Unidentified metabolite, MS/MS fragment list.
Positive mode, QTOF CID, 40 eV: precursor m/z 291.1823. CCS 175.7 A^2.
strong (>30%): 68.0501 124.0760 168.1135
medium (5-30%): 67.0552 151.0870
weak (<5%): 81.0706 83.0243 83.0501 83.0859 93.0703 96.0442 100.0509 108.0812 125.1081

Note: [M+H]+ assumed; M = 291.1823 - 1.0073 = 290.1750 Da.
Mass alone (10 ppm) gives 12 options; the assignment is C15H22N4O2, error +2.6 ppm, RDBE 7.
The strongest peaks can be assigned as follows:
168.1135 C8H14N3O+, loss of C7H9NO
151.0870 C8H11N2O+, loss of C7H12N2O
124.0760 C7H10NO+, loss of C8H13N3O
83.0859 C6H11+, loss of C9H12N4O2
68.0501 C4H6N+, loss of C11H17N3O2
67.0552 C5H7+, loss of C10H16N4O2
Substructure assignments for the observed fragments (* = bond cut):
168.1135 *Nc1nnc(CC2CCCC2)o1
151.0870 *c1nnc(CC2CCCC2)o1
124.0760 *Cc1c(C)noc1CC
83.0859 *CC1CCCC1
With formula C15H22N4O2, the structure that explains the spectrum is C1CCC(Cc2nnc(NCc3c(C)noc3CC)o2)C1.
